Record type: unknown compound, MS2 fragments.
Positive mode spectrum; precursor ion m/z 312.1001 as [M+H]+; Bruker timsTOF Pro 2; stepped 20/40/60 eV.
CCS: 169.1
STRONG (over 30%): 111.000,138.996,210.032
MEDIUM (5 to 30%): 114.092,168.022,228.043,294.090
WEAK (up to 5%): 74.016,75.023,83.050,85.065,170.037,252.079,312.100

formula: C15H18ClNO4
smiles: O=C(O)CCN(C(=O)c1cccc(Cl)c1)C1CCOCC1
